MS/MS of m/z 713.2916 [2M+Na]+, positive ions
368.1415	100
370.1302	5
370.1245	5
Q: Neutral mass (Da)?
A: 345.1511
Q: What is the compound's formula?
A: C18H23N3O2S
Q: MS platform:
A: Bruker timsTOF Pro 2
Q: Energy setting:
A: 40 eV
Q: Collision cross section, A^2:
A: 270.4
